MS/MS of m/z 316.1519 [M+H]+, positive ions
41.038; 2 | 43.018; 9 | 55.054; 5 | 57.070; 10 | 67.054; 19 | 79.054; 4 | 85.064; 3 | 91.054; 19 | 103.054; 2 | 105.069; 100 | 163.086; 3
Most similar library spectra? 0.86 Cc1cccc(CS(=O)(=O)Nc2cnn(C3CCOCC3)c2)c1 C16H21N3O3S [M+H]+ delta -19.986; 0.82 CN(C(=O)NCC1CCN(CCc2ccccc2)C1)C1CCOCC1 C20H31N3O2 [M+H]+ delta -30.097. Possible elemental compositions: C16H20F3NO2 (0.0 ppm), C11H26FN3O2S2 (-1.3 ppm), C19H22FNS (-3.4 ppm), C13H27ClFNO2S (+3.5 ppm); 18 CHNOPSFCl formulas within 5 ppm. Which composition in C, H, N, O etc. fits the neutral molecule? C16H20F3NO2. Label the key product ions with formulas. 105.069 C8H9+; 91.054 C7H7+; 67.054 C5H7+; 57.070 C4H9+; 43.018 C2H3O+. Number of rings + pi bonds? 6. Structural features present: amide; benzene ring; trifluoromethyl. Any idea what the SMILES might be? O=C(CCc1ccccc1)N(CC(F)(F)F)C1CCOCC1. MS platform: Orbitrap ID-X. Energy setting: NCE 60.
